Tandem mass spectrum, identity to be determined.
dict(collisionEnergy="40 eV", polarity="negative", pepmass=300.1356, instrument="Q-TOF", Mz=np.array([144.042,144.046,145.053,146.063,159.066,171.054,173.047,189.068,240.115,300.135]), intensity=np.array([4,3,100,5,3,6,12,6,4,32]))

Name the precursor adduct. [M-H]-
Which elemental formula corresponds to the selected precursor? C16H18N3O3-
Give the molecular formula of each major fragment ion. 240.115 C14H14N3O-; 189.068 C10H9N2O2-; 173.047 C10H7NO2-; 145.053 C9H7NO-; 144.046 C9H6NO-
The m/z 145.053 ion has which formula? C9H7NO-
Fragment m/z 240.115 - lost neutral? C2H4O2
Chemical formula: C16H19N3O3
SMILES: CC1(C)C(=O)NCCN1C(=O)c1ccc2c(c1)CCC(=O)N2
